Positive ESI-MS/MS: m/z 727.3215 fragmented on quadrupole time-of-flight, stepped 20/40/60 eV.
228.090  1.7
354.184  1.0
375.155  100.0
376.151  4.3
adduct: [2M+Na]+
formula: C18H20N6O2
